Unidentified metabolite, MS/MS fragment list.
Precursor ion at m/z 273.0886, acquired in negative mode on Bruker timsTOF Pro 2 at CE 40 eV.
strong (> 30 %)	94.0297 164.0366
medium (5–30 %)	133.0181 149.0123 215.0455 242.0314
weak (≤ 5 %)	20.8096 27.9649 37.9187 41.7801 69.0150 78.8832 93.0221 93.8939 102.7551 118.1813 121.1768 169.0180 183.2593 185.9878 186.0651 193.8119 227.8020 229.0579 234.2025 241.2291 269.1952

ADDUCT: [M-H]-
FORMULA: C14H14N2O4
SMILES: COc1cc(NC(=O)c2cc[nH]c(=O)c2)cc(OC)c1
